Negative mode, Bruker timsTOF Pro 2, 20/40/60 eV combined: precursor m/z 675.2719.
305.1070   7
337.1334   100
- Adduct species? [2M-H]-
- Assigned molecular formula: C17H23ClN2O3
- Give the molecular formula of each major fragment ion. 305.1070 C16H18ClN2O2-
- Structural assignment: COc1ccc(Cl)c(N2CCN(CC3(CC(=O)O)CC3)CC2)c1
